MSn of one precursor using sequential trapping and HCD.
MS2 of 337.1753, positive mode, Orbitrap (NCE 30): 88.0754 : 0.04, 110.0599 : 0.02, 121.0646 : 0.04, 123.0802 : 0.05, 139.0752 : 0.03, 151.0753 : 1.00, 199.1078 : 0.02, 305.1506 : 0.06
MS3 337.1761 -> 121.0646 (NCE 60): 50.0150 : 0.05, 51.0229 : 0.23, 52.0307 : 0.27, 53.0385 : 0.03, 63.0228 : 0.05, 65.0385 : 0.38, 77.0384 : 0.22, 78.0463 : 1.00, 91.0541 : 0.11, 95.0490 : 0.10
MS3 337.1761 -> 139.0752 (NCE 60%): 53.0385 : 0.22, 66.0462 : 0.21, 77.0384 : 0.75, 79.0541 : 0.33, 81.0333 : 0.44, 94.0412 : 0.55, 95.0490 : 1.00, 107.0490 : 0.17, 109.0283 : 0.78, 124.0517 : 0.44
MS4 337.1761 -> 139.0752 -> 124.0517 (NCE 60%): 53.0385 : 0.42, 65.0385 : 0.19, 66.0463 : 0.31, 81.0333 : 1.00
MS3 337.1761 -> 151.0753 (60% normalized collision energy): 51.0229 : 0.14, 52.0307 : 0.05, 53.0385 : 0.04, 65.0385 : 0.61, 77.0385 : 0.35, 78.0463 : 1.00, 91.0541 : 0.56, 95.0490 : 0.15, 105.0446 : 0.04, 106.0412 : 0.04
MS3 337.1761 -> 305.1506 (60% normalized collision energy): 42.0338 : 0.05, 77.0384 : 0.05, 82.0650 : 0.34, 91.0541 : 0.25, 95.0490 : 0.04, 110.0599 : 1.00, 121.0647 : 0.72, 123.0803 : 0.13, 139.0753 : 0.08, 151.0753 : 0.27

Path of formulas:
C17H25N2O5+ -(C9H16N2O4)-> C8H9O+
C17H25N2O5+ -(C9H14N2O3)-> C8H11O2+ -(CH3)-> C7H8O2+
C17H25N2O5+ -(C8H14N2O3)-> C9H11O2+
C17H25N2O5+ -(CH4O)-> C16H21N2O4+
- What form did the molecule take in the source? [M+H]+
- Deduce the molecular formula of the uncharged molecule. C17H24N2O5
- What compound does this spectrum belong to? N-(2,5-DIMETHOXYBENZYL)-1-(2-METHOXYETHYL)-5-OXO-3-PYRROLIDINECARBOXAMIDE
- Putative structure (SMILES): COCCN1CC(C(=O)NCc2cc(OC)ccc2OC)CC1=O
